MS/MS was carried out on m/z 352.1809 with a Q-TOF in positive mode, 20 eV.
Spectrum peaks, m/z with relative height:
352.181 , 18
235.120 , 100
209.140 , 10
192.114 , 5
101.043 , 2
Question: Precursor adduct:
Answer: [M+H]+
Question: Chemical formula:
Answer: C16H25N5O2S
Question: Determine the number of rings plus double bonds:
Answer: 7
Question: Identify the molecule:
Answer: 1-[1-(4-methyl-3-oxo-3,4-dihydropyrazin-2-yl)piperidin-3-yl]-3-[(thiolan-2-yl)methyl]urea
Question: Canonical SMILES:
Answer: Cn1ccnc(N2CCCC(NC(=O)NCC3CCCS3)C2)c1=O
